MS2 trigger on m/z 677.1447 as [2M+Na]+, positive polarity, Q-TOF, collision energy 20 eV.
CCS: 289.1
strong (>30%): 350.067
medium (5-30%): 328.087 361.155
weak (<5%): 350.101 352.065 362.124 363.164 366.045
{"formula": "C14H17NO6S"}
